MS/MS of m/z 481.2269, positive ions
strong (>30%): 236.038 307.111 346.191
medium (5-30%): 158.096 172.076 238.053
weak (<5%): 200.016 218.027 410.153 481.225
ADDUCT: [M+H]+
CANDIDATE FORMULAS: C26H32N4O3S (+0.2 ppm), C20H38Cl2N6OS (-1.8 ppm), C22H38Cl2F4O2 (+2.3 ppm); 117 CHNOPSFCl formulas within 5 ppm
FORMULA: C26H32N4O3S
FRAGMENTS: 346.191 C22H24N3O+; 307.111 C15H19N2O3S+; 236.038 C11H10NO3S+
SMILES: Cc1ccc2[nH]cc(CCNC(=O)c3ccc(N4CCCC4)c(S(=O)(=O)N4CCCC4)c3)c2c1
NAME: N-[2-(5-METHYL-1H-INDOL-3-YL)ETHYL]-4-(PYRROLIDIN-1-YL)-3-(PYRROLIDINE-1-SULFONYL)BENZAMIDE
INSTRUMENT: Orbitrap ID-X
COLLISION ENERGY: NCE 30
